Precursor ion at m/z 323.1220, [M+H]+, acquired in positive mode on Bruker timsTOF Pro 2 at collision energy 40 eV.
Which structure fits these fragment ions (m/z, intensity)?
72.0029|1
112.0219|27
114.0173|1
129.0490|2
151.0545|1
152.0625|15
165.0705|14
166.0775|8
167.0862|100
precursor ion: C19H19N2OS+
formula: C19H18N2OS
groups: amide, benzene ring, thiazole
name: N-[(4-methyl-1,3-thiazol-2-yl)methyl]-2,2-diphenylacetamide
smiles: c1sc(CNC(=O)C(c2ccccc2)c2ccccc2)nc1C
